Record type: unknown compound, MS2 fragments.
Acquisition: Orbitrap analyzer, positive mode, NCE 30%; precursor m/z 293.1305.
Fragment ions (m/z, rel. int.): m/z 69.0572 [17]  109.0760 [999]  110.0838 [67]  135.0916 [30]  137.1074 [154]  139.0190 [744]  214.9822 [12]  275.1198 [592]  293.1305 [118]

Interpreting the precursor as [M+H]+ gives M = 293.1305 - 1.0073, i.e. 292.1232 Da.
There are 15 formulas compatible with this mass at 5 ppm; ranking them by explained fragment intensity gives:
C15H17FN2O3 +3.1 ppm, 100%
C10H21ClN6S -1.6 ppm, 77%
C8H17FN8OS +0.7 ppm, 71%
C12H18F2N2O4 -0.8 ppm, 71%
C11H16N8S +4.7 ppm, 48%
Second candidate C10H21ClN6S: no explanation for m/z 275.1198. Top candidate C15H17FN2O3: C15H16FN2O2+.
Top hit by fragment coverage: C15H17FN2O3 [+3.1 ppm, RDBE 8]
Can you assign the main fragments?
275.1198 C15H16FN2O2+, loss of water (H2O)
139.0190 C7H4FO2+, loss of C8H14N2O
137.1074 C8H13N2+, loss of C7H5FO3
135.0916 C8H11N2+, loss of C7H7FO3
110.0838 C6H10N2+, loss of C9H8FO3
109.0760 C6H9N2+, loss of C9H9FO3
Q: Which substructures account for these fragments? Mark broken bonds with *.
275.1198 *C(=O)c1ccc(F)c(OCCCc2c(C)n[nH]c2C)c1
139.0190 *c1cc(C(=O)O)ccc1F
137.1074 *CCCc1c(C)n[nH]c1C
135.0916 *CCCc1c(C)n[nH]c1C
Structure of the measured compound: Acoramidis, C15H17FN2O3, c1(OCCCc2c(C)n[nH]c2C)cc(C(=O)O)ccc1F.
